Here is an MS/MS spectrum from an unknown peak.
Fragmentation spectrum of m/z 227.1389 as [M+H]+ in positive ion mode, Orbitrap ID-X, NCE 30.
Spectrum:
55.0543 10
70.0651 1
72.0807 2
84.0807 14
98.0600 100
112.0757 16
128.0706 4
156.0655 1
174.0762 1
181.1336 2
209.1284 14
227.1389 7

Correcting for [M+H]+, the parent compound comes out at 227.1389 - 1.0073 = 226.1316 Da.
At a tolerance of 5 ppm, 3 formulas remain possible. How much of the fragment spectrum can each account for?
C9H20F2N2S +0.4 ppm, 17%
C11H18N2O3 -0.5 ppm, 99%
C6H19ClN6O +3.3 ppm, 1%
The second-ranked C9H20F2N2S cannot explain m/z 98.0600, whereas C11H18N2O3 assigns it as C5H8NO+.
The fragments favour C11H18N2O3 (-0.5 ppm; RDBE 4).
What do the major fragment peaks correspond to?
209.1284 C11H17N2O2+, loss of water (H2O)
112.0757 C6H10NO+, loss of C5H9NO2
98.0600 C5H8NO+, loss of C6H11NO2
84.0807 C5H10N+, loss of C6H9NO3; tetrahydropyridinium (piperidine type)
55.0543 C4H7+, loss of C7H12N2O3
Product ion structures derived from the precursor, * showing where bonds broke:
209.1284 *C(=O)C1CCCN(C(=O)N2CCCC2)C1
98.0600 *C(=O)N1CCCC1
84.0807 *C1CCCN(*)C1
55.0543 *CCCC*
The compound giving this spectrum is 1-(pyrrolidine-1-carbonyl)piperidine-3-carboxylic acid, C11H18N2O3, SMILES O=C(O)C1CCCN(C(=O)N2CCCC2)C1.
